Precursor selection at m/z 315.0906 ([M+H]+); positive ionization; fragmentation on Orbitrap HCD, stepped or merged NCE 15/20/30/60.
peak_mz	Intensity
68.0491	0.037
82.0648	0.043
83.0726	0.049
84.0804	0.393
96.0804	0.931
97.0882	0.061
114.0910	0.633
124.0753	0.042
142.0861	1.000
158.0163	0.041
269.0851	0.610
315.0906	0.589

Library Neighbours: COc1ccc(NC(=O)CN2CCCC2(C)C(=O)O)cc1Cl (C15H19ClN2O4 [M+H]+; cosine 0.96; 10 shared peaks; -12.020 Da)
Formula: C14H16ClFN2O3
Fragments: 269.0851 C13H15ClFN2O+, 142.0861 C7H12NO2+, 114.0910 C6H12NO+, 96.0804 C6H10N+, 84.0804 C5H10N+
Neutral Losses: CH2O2 (formic acid (or H2O + CO)) to 269.0851
Smiles: CC1(C(=O)O)CCCN1CC(=O)Nc1ccc(F)cc1Cl
